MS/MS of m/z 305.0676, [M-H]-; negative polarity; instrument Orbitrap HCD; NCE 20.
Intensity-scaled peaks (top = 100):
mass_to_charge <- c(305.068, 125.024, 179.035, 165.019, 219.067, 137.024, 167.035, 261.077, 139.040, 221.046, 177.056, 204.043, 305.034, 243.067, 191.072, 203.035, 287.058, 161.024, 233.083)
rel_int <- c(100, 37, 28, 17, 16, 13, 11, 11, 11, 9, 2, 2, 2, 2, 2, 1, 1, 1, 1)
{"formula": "C15H14O7", "name": "(+)-Gallocatechin", "smiles": "Oc1cc(C2Oc3cc(O)cc(O)c3CC2O)cc(O)c1O"}
